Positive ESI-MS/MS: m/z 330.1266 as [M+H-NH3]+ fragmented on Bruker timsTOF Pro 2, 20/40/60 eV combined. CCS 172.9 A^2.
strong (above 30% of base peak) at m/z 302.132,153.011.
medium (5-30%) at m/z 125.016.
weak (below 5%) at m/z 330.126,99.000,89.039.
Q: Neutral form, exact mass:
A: 346.1448
Q: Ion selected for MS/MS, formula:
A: C19H21ClNO2+
Q: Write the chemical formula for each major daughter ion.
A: 302.132 C18H21ClNO+; 153.011 C8H6ClO+; 125.016 C7H6Cl+; 89.039 C7H5+
Q: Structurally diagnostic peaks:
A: 125.016 = chlorobenzyl
Q: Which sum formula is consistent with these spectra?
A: C19H23ClN2O2
Q: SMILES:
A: Cc1ccc(C(=O)NC2(C(N)=O)C3CC4CC(C3)CC2C4)c(Cl)c1
Q: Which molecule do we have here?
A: 2-(2-chloro-4-methylbenzamido)adamantane-2-carboxamide
